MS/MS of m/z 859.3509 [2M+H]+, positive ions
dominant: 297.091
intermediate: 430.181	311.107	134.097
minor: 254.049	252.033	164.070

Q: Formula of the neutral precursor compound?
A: C22H27N3O4S
Q: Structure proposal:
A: CN1CCN(C(=O)c2ccc(S(=O)(=O)CC(=O)N(C)C)cc2)C(c2ccccc2)C1
Q: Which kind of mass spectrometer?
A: Bruker timsTOF Pro 2
Q: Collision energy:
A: 60 eV
Q: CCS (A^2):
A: 285.7
